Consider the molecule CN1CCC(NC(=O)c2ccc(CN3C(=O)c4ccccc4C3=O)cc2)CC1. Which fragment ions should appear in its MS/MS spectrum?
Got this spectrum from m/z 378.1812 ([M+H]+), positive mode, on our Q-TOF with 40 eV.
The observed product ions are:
264.0668 999 C16H10NO3+
98.0967 151 C6H12N+
236.0718 141 C15H10NO2+
130.0295 68 C8H4NO+
